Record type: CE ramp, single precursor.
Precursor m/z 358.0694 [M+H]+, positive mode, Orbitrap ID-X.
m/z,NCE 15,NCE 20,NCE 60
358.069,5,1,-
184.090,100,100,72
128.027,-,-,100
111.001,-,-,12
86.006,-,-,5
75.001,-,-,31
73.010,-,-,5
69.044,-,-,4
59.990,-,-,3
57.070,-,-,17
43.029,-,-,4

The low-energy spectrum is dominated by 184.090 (C8H14N3S+), the high-energy spectrum by 128.027 (C4H6N3S+).
Which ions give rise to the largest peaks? 184.090 C8H14N3S+; 128.027 C4H6N3S+; 111.001 C4H3N2S+; 57.070 C4H9+. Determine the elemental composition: C13H20BrN5S. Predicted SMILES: CCCCNc1nnc(CCn2nc(C)c(Br)c2C)s1.
